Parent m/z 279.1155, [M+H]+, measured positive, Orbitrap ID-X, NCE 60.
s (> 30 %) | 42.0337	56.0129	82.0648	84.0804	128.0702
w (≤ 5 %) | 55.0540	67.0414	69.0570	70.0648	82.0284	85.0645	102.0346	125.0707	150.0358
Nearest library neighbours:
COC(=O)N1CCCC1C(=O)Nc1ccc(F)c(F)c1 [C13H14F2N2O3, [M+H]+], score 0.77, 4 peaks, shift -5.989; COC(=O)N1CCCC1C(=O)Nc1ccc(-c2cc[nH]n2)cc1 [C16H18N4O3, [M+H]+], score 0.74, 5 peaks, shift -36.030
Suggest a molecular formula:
C11H16F2N2O4
Which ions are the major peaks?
128.0702 C6H10NO2+, 102.0346 C4H5FNO+, 84.0804 C5H10N+, 82.0648 C5H8N+, 56.0129 C2H2NO+, 42.0337 C2H4N+
Ring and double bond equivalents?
4
Groups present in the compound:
amide, methoxy, carbamate, pyrrolidine
Predicted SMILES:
COC(=O)N1CCCC1C(=O)N1CC(OC(F)F)C1
